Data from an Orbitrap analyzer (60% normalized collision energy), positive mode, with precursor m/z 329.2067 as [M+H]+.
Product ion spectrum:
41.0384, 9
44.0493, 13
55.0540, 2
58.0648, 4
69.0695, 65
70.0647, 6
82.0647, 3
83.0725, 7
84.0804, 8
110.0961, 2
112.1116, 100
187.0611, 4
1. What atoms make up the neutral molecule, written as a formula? C17H24N6O
2. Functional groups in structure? tertiary amine; urea; benzene ring; piperidine
3. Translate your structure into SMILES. C1CN(C)CC(C)C1N(C)C(=O)Nc1cnn(-c2ccccc2)n1
